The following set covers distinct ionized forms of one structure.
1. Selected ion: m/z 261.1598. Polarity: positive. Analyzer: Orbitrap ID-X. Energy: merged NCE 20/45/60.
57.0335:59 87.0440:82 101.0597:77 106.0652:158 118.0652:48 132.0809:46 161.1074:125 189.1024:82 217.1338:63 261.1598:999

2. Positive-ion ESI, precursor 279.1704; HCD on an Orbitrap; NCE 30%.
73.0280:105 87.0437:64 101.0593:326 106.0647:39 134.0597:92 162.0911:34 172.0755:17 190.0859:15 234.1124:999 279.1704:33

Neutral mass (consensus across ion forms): 278.1631 from 261.1598 as [M+H-H2O]+, 278.1631 from 279.1704 as [M+H]+
formula	C15H22N2O3
fragments	from the [M+H-H2O]+ precursor, 189.1024 C11H13N2O+; 161.1074 C10H13N2+; 106.0652 C7H8N+; 101.0597 C5H9O2+; 87.0440 C4H7O2+
smiles	CCNCc1ccccc1NC(=O)C1OCCOC1C
